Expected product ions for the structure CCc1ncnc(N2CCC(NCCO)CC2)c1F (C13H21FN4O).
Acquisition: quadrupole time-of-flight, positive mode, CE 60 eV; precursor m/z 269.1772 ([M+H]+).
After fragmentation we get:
strong (>30%): 112.0437 [C5H5FN2+] 139.0546 154.0784 [C7H9FN3+]
medium (5-30%): 85.0326 98.0405 125.0517 [C6H6FN2+] 127.0631 165.0705
Ion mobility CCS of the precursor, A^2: 163.3
